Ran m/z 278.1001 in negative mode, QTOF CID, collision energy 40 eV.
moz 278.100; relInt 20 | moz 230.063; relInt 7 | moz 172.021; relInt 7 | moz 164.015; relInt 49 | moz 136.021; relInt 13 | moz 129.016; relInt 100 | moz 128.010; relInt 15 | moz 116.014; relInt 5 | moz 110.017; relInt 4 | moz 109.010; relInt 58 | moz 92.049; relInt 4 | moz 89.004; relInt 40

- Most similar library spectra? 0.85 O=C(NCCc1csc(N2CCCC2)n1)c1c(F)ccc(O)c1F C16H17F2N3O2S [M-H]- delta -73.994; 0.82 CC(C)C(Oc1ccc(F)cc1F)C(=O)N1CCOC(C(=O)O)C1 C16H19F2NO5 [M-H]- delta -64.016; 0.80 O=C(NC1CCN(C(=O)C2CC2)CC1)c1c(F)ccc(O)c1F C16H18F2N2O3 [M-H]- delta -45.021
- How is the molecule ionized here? [M-H]-
- Write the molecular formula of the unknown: C15H15F2NO2
- Annotation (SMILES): O=C(NC1C2C3CCC(C3)C12)c1c(F)ccc(O)c1F
- Name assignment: 2,6-difluoro-3-hydroxy-N-{tricyclo[3.2.1.0,2,4]octan-3-yl}benzamide
